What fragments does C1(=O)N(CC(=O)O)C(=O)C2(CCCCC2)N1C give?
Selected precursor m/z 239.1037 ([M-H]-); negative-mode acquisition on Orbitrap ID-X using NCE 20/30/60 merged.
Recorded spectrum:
30-100%: 239.103 [C11H15N2O4-],84.009 [C3H2NO2-]. 5-30%: 195.113 [C10H15N2O2-],181.098 [C9H13N2O2-],41.998 [CNO-]. 0-5%: 138.092 [C8H12NO-],183.113 [C9H15N2O2-],156.102 [C8H14NO2-],106.066 [C7H8N-].
